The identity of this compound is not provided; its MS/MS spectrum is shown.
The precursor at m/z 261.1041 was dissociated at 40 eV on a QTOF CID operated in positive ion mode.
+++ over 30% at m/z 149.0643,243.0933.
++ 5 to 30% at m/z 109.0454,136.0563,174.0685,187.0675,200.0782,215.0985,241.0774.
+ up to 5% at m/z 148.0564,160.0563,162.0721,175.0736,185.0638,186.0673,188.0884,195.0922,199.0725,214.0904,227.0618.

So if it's [M+H]+, the molecule itself is 261.1041 - 1.0073 = 260.0968 Da.
Candidates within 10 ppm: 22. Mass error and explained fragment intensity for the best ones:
C14H13FN2O2 +2.8 ppm, 92%
C6H17FN4O4S +5.3 ppm, 88%
C7H10F2N8O +8.7 ppm, 85%
C9H16N4O3S +9.7 ppm, 88%
The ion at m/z 109.0454 discriminates the candidates: C14H13FN2O2 gives C7H6F+, while C9H16N4O3S offers no subformula.
We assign C14H13FN2O2, which fits the MS/MS peaks best (+2.8 ppm; RDBE = 9).
Reading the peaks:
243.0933 C14H12FN2O+, loss of water (H2O)
215.0985 C13H12FN2+, loss of formic acid (or H2O + CO) (CH2O2)
187.0675 C11H8FN2+, loss of C3H6O2
185.0638 C12H8FN+, loss of C2H6NO2
109.0454 C7H6F+, loss of C7H8N2O2; fluorobenzyl
Product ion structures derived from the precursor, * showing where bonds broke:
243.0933 *C(=O)c1nn(-c2cc(C)ccc2F)c2c1CCC2
215.0985 *c1nn(-c2cc(C)ccc2F)c2c1CCC2
109.0454 *c1cc(C)ccc1F
Hit: 1-(2-fluoro-5-methylphenyl)-1H,4H,5H,6H-cyclopenta[c]pyrazole-3-carboxylic acid, C14H13FN2O2, Cc1ccc(F)c(-n2nc(C(=O)O)c3c2CCC3)c1
